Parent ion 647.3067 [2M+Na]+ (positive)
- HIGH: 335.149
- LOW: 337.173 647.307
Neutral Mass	312.1586
Formula	C17H20N4O2
Fragments	335.149 C17H20N4NaO2+
Instrument	Bruker timsTOF Pro 2
Collision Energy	20 eV
Ccs	244.2
